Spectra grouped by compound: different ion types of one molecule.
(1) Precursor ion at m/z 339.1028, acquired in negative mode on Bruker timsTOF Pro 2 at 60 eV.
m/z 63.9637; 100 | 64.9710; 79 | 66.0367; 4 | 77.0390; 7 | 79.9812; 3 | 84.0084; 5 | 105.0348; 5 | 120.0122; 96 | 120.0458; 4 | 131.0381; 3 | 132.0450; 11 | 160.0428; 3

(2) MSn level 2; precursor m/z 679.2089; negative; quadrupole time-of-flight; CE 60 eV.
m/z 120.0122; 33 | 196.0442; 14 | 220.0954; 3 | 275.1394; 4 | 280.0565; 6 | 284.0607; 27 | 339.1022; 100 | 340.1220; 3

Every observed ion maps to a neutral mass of 340.1101 from 339.1028 as [M-H]-, 340.1081 from 679.2089 as [2M-H]-.
{"formula": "C15H20N2O5S", "fragments": "from the [M-H]- precursor, 132.0450 C8H6NO-; 120.0122 C3H6NO2S-; 77.0390 C6H5-; 64.9710 HO2S-; 63.9637 O2S-", "smiles": "C=CCNS(=O)(=O)c1cccc(C(=O)NCC2OCCCO2)c1"}
